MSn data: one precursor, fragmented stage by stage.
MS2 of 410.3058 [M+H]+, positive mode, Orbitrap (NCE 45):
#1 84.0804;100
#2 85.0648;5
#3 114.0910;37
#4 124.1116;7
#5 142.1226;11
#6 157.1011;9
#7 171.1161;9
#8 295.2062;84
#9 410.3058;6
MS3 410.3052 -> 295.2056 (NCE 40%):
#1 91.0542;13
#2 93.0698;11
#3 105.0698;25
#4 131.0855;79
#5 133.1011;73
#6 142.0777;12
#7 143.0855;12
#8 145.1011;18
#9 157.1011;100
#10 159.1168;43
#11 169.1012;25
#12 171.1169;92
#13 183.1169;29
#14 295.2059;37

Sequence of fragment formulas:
C27H40NO2+ -(C6H13NO)-> C21H27O+
formula	C27H39NO2
class	Benzenoids > Fluorenes
smiles	Cc1c(C(C)C2NCC(C)CC2O)ccc2c1CC1C2CC=C2CC(O)CCC21C
name	Veratramine
reported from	Veratrum dahuricum, Veratrum viride and 4 more
